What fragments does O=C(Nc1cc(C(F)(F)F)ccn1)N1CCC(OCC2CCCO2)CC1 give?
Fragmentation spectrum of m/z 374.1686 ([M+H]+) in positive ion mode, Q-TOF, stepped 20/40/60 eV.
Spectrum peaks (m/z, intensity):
84.0817	50
85.0657	14
110.0606	30
146.0219	23
186.1496	100
189.0278	70
212.1289	19
374.1695	72
CCS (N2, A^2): 176.6
